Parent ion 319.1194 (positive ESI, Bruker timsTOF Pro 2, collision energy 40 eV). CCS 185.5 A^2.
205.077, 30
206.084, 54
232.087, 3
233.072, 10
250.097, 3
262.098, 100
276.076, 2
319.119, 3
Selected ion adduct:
[M+H]+
Formula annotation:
C18H14N4O2
Give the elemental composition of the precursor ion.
C18H15N4O2+
Annotate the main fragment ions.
262.098 C16H12N3O+; 206.084 C14H10N2+; 205.077 C14H9N2+
Can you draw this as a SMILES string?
c1c(-c2cccnc2)nc2ccccc2c1C(=O)N1CNC(=O)C1
